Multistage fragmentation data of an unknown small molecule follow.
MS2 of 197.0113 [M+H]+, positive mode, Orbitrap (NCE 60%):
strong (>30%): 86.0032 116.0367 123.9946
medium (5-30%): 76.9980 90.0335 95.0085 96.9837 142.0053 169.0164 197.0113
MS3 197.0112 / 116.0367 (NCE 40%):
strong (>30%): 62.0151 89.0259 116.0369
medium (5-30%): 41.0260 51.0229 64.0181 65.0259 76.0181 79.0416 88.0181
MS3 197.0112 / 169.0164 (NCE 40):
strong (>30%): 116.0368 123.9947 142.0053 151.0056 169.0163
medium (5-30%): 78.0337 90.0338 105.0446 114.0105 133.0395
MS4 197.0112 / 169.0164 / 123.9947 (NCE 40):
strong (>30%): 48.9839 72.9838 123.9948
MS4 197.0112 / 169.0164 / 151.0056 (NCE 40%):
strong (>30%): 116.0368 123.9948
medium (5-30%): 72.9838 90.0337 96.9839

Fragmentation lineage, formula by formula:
C8H6ClN2O2+, minus CH2ClO2 gives C7H4N2+
C8H6ClN2O2+, minus CO gives C7H6ClN2O+, minus CH3NO gives C6H3ClN+
C8H6ClN2O2+, minus CO gives C7H6ClN2O+, minus H2O gives C7H4ClN2+
FORMULA	C8H5ClN2O2
SMILES	n1c(C(=O)O)cc2c(Cl)cccn12
NAME	4-Chloropyrazolo[1,5-a]pyridine-2-carboxylic acid
